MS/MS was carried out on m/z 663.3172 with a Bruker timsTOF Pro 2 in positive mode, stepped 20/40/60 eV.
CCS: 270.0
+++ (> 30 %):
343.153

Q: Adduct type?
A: [2M+Na]+
Q: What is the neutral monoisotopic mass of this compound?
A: 320.1637
Q: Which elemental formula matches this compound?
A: C19H20N4O
